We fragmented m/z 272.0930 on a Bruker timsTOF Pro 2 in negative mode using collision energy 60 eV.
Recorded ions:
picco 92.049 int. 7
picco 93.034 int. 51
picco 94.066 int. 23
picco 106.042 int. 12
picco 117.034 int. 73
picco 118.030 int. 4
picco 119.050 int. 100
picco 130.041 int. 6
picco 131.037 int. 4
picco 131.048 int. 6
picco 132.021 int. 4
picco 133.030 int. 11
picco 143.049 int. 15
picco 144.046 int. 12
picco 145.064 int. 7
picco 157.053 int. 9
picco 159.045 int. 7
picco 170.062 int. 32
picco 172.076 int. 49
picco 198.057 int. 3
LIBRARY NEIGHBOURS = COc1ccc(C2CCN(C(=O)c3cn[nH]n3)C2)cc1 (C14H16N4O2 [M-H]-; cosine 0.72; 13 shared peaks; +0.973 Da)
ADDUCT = [M-H]-
FORMULA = C15H15NO4
FRAGMENTS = 172.076 C11H10NO-; 170.062 C11H8NO-; 119.050 C8H7O-; 117.034 C8H5O-; 93.034 C6H5O-
NAME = 1-(1-benzofuran-3-carbonyl)piperidine-2-carboxylic acid
SMILES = c1ccc2occ(C(=O)N3CCCCC3C(=O)O)c2c1
